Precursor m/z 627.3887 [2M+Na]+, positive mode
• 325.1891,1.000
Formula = C18H26N2O2
Instrument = Bruker timsTOF Pro 2
Collision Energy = 40 eV
Ccs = 254.1
